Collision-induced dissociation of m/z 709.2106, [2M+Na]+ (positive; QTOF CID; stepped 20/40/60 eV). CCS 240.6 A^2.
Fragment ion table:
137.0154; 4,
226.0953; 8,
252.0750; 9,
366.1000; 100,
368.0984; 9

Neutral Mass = 343.1103
Formula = C16H17N5O2S
Smiles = COc1cccc(-c2cc(NC(=O)NCc3nccs3)n(C)n2)c1
Name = 3-[3-(3-methoxyphenyl)-1-methyl-1H-pyrazol-5-yl]-1-[(1,3-thiazol-2-yl)methyl]urea
